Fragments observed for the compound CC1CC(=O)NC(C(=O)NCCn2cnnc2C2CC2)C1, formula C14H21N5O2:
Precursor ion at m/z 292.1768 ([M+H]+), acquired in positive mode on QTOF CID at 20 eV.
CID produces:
72.0447=14[C3H6NO+] 110.0719=11[C5H8N3+] 112.0762=17[C6H10NO+] 183.1136=100[C9H15N2O2+] 292.1769=34[C14H22N5O2+]
Collision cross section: 163.1
